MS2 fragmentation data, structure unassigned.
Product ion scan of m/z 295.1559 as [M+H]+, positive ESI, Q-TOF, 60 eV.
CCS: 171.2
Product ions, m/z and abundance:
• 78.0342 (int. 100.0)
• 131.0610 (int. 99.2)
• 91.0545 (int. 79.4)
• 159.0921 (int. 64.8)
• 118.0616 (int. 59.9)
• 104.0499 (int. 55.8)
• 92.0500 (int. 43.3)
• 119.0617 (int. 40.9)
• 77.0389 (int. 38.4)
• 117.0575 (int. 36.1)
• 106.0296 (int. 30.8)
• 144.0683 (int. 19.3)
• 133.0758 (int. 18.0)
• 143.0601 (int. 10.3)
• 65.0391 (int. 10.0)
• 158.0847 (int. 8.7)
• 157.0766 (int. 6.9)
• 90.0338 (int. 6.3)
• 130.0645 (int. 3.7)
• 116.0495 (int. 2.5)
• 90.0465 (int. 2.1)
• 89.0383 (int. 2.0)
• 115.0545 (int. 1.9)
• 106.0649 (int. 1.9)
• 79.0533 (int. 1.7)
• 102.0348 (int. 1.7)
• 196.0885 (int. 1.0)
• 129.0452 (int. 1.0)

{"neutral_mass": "294.1481", "diagnostic_ions": "77.0389 = phenyl", "formula": "C17H18N4O", "rdbe": "11", "smiles": "CCn1c(CN(C)C(=O)c2cccnc2)nc2ccccc21", "name": "N-[(1-ethyl-1H-1,3-benzodiazol-2-yl)methyl]-N-methylpyridine-3-carboxamide"}
